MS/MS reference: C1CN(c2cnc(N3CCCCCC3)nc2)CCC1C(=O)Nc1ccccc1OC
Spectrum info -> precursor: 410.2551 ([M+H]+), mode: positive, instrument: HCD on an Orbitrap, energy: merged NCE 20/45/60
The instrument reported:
mass/charge & relative abundance & ion \\
55.0539 & 4 & C4H7+ \\
69.0695 & 5 & C5H9+ \\
125.1069 & 2 &  \\
135.0912 & 13 &  \\
136.0990 & 2 &  \\
163.0862 & 2 &  \\
167.1176 & 5 &  \\
178.1335 & 5 & C10H16N3+ \\
189.1130 & 3 & C10H13N4+ \\
203.1288 & 6 & C11H15N4+ \\
205.1444 & 8 & C11H17N4+ \\
217.1447 & 3 & C12H17N4+ \\
219.1603 & 2 & C12H19N4+ \\
224.1395 & 5 &  \\
259.1915 & 30 & C15H23N4+ \\
283.0510 & 6 &  \\
286.1555 & 4 &  \\
287.1868 & 53 & C16H23N4O+ \\
311.0464 & 5 &  \\
410.2542 & 100 & C23H32N5O2+ \\
